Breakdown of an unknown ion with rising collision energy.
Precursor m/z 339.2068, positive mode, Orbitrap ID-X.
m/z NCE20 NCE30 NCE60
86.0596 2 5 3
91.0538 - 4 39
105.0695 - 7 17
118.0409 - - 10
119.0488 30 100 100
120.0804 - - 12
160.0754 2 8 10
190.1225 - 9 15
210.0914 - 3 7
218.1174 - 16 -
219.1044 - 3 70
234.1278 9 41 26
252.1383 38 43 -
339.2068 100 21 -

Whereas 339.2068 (C21H27N2O2+) is the most intense fragment under gentle conditions, 119.0488 (C8H7O+) prevails under harsh ones.
adduct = [M+H]+
fragments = 252.1383 C17H18NO+; 234.1278 C17H16N+; 219.1044 C16H13N+; 190.1225 C12H16NO+; 160.0754 C10H10NO+; 120.0804 C8H10N+; 119.0488 C8H7O+; 118.0409 C8H6O+
formula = C21H26N2O2
smiles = CC(C)c1ccccc1NC(=O)c1ccc(CN2CCOCC2)cc1
name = N-(2-isopropylphenyl)-4-(4-morpholinylmethyl)benzamide
